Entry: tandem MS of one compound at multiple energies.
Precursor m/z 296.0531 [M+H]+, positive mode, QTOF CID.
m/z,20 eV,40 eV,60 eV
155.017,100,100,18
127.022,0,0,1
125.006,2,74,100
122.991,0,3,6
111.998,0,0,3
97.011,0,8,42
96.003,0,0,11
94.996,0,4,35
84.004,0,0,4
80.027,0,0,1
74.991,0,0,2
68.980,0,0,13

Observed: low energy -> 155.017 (C7H7O2S+) base peak; high energy -> 125.006 (C6H5OS+) base peak.
FRAGMENTS: 155.017 C7H7O2S+; 125.006 C6H5OS+; 97.011 C5H5S+; 96.003 C5H4S+; 94.996 C5H3S+
FORMULA: C12H13N3O2S2
SMILES: COC(=O)c1csc(CSc2nnc(C3CC3)[nH]2)c1
